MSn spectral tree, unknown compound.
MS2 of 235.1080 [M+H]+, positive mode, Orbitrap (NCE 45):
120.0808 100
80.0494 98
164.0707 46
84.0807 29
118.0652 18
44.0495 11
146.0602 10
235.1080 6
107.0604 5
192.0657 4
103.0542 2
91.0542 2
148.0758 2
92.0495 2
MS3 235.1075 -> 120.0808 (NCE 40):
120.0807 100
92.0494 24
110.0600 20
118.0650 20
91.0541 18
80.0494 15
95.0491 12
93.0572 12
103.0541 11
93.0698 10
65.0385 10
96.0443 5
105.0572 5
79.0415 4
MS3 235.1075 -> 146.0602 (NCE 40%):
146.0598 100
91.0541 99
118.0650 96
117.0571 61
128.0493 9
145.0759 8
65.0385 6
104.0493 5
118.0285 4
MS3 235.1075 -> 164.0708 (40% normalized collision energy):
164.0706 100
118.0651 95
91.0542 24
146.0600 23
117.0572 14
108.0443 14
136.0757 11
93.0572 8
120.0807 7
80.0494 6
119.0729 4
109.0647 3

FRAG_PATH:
C12H15N2O3+ -(C4H5NO3)-> C8H10N+
C12H15N2O3+ -(C3H7NO2)-> C9H8NO+
C12H15N2O3+ -(C3H5NO)-> C9H10NO2+
{"formula": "C12H14N2O3", "smiles": "CCN1C(=O)CC(C(=O)O)C1c1cccnc1"}
